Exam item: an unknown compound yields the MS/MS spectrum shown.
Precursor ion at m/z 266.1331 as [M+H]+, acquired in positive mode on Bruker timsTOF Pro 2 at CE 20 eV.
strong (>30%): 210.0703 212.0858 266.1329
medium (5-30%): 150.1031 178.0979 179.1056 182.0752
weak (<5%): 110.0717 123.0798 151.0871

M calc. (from [M+H]+): 266.1331 - 1.0073 = 265.1258 Da
Formula: C13H19N3OS, +3.5 ppm, RDBE 6 (one of 15 candidates at 10 ppm).
Key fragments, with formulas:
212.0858 C9H14N3OS+, loss of C4H6
210.0703 C9H12N3OS+, loss of C4H8
182.0752 C8H12N3S+, loss of C5H8O
179.1056 C9H13N3O+, loss of C4H7S
178.0979 C9H12N3O+, loss of C4H8S
150.1031 C8H12N3+, loss of C5H8OS
Here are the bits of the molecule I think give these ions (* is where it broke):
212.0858 *SC1CCCN(c2cnn(C)c2)C1=O
210.0703 *SC1CCCN(c2cnn(C)c2)C1=O
179.1056 *C1CCCN(c2cnn(C)c2)C1=O
178.0979 *C1CCCN(c2cnn(C)c2)C1=O
Name: 3-(but-2-en-1-ylsulfanyl)-1-(1-methyl-1H-pyrazol-4-yl)piperidin-2-one; Formula: C13H19N3OS; SMILES: CC=CCSC1CCCN(c2cnn(C)c2)C1=O
